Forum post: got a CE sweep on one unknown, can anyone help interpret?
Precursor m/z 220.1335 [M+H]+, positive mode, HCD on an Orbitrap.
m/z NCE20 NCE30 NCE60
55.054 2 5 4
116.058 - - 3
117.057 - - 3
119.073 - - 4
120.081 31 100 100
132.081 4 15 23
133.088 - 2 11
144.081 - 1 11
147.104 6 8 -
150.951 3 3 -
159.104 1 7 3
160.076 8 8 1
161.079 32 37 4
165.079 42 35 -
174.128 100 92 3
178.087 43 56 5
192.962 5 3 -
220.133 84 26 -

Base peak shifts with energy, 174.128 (C12H16N+) first, then 120.081 (C8H10N+) at the top of the ramp.
Fragment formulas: 178.087 C10H12NO2+, 174.128 C12H16N+, 165.079 C9H11NO2+, 144.081 C10H10N+, 133.088 C9H11N+, 132.081 C9H10N+, 120.081 C8H10N+. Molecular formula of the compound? C13H17NO2. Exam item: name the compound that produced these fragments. alminoprofen. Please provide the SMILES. C(C)(C(=O)O)c1ccc(NCC(=C)C)cc1.
